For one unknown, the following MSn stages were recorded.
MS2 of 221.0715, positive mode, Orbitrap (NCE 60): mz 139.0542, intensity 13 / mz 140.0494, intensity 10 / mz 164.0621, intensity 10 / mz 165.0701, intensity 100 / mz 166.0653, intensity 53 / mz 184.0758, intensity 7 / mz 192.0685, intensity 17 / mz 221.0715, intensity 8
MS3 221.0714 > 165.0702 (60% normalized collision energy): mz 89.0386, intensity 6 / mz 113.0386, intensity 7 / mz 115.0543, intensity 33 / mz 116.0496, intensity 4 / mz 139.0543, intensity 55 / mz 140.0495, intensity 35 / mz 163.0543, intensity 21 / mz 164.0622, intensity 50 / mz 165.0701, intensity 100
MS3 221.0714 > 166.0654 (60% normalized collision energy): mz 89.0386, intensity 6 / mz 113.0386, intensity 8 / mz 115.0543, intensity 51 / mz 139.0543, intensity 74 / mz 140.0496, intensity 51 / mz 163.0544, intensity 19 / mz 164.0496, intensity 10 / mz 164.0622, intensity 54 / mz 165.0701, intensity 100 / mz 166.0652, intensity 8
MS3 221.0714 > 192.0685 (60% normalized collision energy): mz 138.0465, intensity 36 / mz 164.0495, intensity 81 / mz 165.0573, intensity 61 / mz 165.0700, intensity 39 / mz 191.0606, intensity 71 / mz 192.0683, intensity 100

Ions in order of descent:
C14H9N2O+ -(CN2O)-> C13H9+
C14H9N2O+ -(C2HNO)-> C12H8N+
C14H9N2O+ -(CHO)-> C13H8N2+
1. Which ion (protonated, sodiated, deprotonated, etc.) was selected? [M+H]+
2. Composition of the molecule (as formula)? C14H8N2O
3. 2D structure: O=C1c2ccccc2-c2n[nH]c3cccc1c23
4. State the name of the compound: pyrazolanthrone
